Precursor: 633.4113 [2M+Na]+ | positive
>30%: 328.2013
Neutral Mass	305.2103
Formula	C17H27N3O2
Instrument	Bruker timsTOF Pro 2
Collision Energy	60 eV
Ccs	277.7
